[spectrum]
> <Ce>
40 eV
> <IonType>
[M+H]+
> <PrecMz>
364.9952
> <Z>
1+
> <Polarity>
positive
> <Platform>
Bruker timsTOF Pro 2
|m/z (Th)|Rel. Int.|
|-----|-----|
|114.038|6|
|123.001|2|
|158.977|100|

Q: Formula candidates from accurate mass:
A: C13H14Cl2N2O2S2 (+1.5 ppm), C15H8O9S (-2.7 ppm), C14H15Cl2O3PS (+6.2 ppm), C11H7F2N2O8P (-7.9 ppm); 164 CHNOPSFCl formulas within 10 ppm
Q: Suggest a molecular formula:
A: C13H14Cl2N2O2S2
Q: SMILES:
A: Clc1ccc(CS(=O)(=O)NCCc2ncc(C)s2)c(Cl)c1
Q: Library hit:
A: 1-(2,4-dichlorophenyl)-N-[2-(5-methyl-1,3-thiazol-2-yl)ethyl]methanesulfonamide
